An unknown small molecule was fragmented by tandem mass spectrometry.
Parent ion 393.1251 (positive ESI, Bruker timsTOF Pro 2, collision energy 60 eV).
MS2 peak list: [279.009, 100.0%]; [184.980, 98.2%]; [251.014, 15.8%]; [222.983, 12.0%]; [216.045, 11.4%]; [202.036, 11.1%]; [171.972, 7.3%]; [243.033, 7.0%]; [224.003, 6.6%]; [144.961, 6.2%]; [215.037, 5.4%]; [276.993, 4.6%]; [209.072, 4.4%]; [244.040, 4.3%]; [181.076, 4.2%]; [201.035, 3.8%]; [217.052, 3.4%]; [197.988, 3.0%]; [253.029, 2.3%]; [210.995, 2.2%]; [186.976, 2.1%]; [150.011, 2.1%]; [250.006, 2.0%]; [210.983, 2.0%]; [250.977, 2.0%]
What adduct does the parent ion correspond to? [M+H]+
Calculate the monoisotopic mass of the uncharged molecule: 392.1171
Assign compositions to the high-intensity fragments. 279.009 C13H9Cl2N2O+, 251.014 C12H9Cl2N2+, 243.033 C13H8ClN2O+, 222.983 C10H5Cl2N2+, 144.961 C6H3Cl2+
What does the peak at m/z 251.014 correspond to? C12H9Cl2N2+
Which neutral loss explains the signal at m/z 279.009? C6H14N2
What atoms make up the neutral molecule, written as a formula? C19H22Cl2N4O
Double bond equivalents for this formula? 10
Functional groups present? amide, primary amine, benzene ring, pyrrolidine, pyrazole, aryl chloride
Inferred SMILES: CC1(CN)CCN(C(=O)c2nn(-c3ccc(Cl)cc3Cl)c3c2CCC3)C1
